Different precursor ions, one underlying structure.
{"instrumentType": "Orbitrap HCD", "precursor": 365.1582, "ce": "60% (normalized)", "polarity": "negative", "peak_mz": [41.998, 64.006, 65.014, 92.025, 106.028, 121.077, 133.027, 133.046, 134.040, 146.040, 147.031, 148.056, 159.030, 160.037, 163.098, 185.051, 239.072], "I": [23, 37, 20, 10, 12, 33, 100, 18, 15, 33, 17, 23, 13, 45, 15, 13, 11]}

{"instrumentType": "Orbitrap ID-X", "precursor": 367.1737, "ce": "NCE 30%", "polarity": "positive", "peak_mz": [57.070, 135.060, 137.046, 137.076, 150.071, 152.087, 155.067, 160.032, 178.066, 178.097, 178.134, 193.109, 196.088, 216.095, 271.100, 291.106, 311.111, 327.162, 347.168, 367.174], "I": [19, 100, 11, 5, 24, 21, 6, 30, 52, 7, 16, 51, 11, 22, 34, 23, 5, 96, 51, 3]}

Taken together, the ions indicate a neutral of 366.1655 from 365.1582 as [M-H]-, 366.1664 from 367.1737 as [M+H]+.
Formula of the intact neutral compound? C18H21F3N4O
Product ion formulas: from the [M+H]+ precursor, 347.168 C18H21F2N4O+, 327.162 C18H20FN4O+, 193.109 C9H13N4O+, 178.066 C10H9FNO+, 135.060 C9H8F+
Please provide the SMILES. CC(C)Cn1ncc(NC(=O)N2CCc3cc(F)ccc3C2)c1C(F)F
